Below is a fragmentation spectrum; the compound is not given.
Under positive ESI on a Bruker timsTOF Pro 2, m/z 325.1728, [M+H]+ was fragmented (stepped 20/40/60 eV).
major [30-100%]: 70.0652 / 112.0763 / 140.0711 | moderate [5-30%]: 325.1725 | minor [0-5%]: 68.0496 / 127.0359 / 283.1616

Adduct [M+H]+ -> M = 325.1728 - 1.0073 = 324.1655 Da
Mass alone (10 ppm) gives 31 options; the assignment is C17H22F2N2O2, error +1.8 ppm, RDBE 7.
Interpreting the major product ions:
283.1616 C15H21F2N2O+, loss of ketene (C2H2O)
140.0711 C7H10NO2+, loss of C10H13F2N
112.0763 C6H10NO+, loss of C11H13F2NO
70.0652 C4H8N+, loss of C13H15F2NO2; pyrrolinium (proline/pyrrolidine immonium)
Substructures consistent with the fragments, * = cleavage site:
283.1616 *N1CCCC1C(=O)NC(C)CCc1ccc(F)c(F)c1
140.0711 *C(=O)C1CCCN1C(C)=O
112.0763 *C1CCCN1C(C)=O
Final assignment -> 1-acetyl-N-[4-(3,4-difluorophenyl)butan-2-yl]pyrrolidine-2-carboxamide, C17H22F2N2O2, C(C)(CCc1ccc(F)c(F)c1)NC(=O)C1CCCN1C(C)=O
